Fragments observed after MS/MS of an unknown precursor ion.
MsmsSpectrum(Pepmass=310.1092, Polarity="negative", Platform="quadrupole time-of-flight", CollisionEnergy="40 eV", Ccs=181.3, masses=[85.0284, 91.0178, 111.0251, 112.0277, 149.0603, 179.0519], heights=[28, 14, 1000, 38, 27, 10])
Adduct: [M-H]-
Precursor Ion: C15H17FNO5-
Fragments: 111.0251 C6H4FO-
Formula: C15H18FNO5
Rdbe: 7
Groups: carboxylic acid; amide; benzene ring; morpholine; aryl fluoride
Smiles: CCC(Oc1ccccc1F)C(=O)N1CCOCC1C(=O)O
Name: 4-[2-(2-fluorophenoxy)butanoyl]morpholine-3-carboxylic acid
